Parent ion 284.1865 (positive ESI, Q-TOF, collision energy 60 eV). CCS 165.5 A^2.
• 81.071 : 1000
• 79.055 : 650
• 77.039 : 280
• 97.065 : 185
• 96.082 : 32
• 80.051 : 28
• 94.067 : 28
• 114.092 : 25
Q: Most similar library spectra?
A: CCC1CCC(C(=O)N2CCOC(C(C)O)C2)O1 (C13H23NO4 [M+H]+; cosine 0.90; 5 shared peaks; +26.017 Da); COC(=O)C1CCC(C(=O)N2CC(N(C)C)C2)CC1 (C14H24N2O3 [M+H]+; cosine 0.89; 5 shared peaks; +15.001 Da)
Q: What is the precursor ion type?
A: [M+H]+
Q: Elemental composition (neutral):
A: C15H25NO4
Q: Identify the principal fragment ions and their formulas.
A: 81.071 C6H9+, 79.055 C6H7+, 77.039 C6H5+
Q: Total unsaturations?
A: 4
Q: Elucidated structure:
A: O=C(C1CCC(O)CC1)N1CCOC2(CCCOC2)C1
Q: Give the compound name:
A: 4-{1,8-dioxa-4-azaspiro[5.5]undecane-4-carbonyl}cyclohexan-1-ol
